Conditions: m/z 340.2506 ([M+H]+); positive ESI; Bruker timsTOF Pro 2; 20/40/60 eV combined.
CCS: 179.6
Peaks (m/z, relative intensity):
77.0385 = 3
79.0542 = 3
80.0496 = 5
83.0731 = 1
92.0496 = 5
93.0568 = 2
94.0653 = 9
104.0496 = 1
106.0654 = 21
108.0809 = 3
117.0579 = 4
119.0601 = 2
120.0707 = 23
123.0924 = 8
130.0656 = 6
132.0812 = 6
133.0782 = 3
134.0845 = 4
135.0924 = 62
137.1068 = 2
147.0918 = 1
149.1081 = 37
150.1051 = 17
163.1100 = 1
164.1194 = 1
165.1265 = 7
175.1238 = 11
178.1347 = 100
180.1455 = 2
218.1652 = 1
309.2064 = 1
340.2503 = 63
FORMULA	C20H29N5
SMILES	CN(Cc1ccnc(N(C)C)c1)CC1CCN(C)C1c1cccnc1
